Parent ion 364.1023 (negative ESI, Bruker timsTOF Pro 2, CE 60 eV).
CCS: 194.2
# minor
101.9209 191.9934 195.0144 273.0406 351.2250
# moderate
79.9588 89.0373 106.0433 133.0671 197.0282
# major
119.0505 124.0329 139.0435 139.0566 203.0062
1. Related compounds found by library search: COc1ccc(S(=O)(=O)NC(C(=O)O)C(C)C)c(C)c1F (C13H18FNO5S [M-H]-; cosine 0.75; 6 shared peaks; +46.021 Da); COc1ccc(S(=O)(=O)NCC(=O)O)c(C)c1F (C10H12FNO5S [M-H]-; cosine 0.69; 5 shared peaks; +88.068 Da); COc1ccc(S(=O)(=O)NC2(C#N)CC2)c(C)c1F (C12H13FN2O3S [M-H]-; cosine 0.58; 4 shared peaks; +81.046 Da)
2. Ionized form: [M-H]-
3. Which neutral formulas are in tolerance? C16H22F3NOS2 (+0.2 ppm), C18H20FNO4S (-0.4 ppm), C16H14F3N5O2 (-1.0 ppm), C9H25FN5O3PS2 (-6.8 ppm), C14H16FN7O2S (+7.0 ppm); 103 CHNOPSFCl formulas within 10 ppm
4. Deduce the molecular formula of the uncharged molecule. C18H20FNO4S
5. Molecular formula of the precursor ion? C18H19FNO4S-
6. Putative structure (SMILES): COc1ccc(S(=O)(=O)NCC2CCOc3ccccc32)c(C)c1F
